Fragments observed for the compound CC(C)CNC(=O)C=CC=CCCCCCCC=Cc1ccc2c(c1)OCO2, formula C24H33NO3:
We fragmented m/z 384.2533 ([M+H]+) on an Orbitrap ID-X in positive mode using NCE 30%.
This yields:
    (57.0698; 10)
    (67.0540; 5)
    (86.0962; 41)
    (123.0439; 6)
    (128.1070; 5)
    (131.0493; 5)
    (135.0439; 100)
    (149.0597; 4)
    (161.0596; 16)
    (173.0597; 5)
    (175.0755; 10)
    (187.0753; 8)
    (201.0911; 5)
    (283.1698; 11)
    (311.1646; 4)
    (384.2541; 14)
